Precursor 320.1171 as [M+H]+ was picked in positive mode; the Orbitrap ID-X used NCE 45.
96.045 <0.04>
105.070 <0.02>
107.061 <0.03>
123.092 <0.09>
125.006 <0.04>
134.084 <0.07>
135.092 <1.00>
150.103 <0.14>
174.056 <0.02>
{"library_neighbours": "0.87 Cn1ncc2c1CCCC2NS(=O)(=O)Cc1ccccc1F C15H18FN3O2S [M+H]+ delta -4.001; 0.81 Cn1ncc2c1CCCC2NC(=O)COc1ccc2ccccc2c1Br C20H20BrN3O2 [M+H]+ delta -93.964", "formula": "C16H18ClN3O2", "fragments": "150.103 C8H12N3+; 135.092 C8H11N2+; 123.092 C7H11N2+", "smiles": "O=C(COc1ccc(Cl)cc1)NCc1cnn2c1CCCC2"}
